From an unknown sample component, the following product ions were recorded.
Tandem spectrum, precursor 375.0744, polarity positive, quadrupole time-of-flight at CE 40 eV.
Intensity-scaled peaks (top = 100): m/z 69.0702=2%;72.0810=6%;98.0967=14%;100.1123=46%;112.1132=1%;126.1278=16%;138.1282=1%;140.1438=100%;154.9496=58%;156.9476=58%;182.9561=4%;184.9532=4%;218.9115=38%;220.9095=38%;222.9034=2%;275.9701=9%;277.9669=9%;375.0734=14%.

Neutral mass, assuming [M+H]+: 375.0744 - 1.0073 = 374.0671 Da.
The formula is C15H23BrN2O2S (+2.0 ppm, RDBE 5).
What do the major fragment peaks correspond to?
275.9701 C9H11BrNO2S+, loss of C6H13N
218.9115 C6H4BrO2S+, loss of C9H20N2
154.9496 C6H4Br+, loss of C9H20N2O2S
140.1438 C9H18N+, loss of C6H6BrNO2S
126.1278 C8H16N+, loss of C7H8BrNO2S
100.1123 C6H14N+, loss of C9H10BrNO2S
98.0967 C6H12N+, loss of C9H12BrNO2S
Interpreted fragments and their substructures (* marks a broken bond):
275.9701 *C(C)CNS(=O)(=O)c1cccc(Br)c1
218.9115 *S(=O)(=O)c1cccc(Br)c1
154.9496 *c1cccc(Br)c1
140.1438 *CC(C)N1CCC(C)CC1
Output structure CC1CCN(C(C)CNS(=O)(=O)c2cccc(Br)c2)CC1, formula C15H23BrN2O2S.
